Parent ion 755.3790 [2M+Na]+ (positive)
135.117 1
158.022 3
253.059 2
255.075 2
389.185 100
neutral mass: 366.1943
formula: C22H26N2O3
smiles: C1C2CC3CC(C2)CC1(N(Cc1ccco1)C(=O)Cn1ccccc1=O)C3
instrument: Bruker timsTOF Pro 2
collision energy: 60 eV
ccs: 265.1
